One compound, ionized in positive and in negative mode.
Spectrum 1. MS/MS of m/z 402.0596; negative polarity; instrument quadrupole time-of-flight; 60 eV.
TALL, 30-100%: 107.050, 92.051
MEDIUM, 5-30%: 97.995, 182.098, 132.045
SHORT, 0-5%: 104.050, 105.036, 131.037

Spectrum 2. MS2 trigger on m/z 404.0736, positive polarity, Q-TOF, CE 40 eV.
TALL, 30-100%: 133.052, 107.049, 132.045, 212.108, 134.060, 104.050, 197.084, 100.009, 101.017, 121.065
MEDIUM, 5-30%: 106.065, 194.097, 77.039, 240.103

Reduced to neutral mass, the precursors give 403.0669 from 402.0596 as [M-H]-; 403.0663 from 404.0736 as [M+H]+.
{"formula": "C18H17N3O4S2", "fragments": "from the [M-H]- precursor, 182.098 C13H12N-, 132.045 C8H6NO-, 107.050 C7H7O-, 97.995 C3H2N2S-, 92.051 C6H6N-", "smiles": "O=C(COc1ccc(C)cc1)Nc1ccc(S(=O)(=O)Nc2nccs2)cc1"}
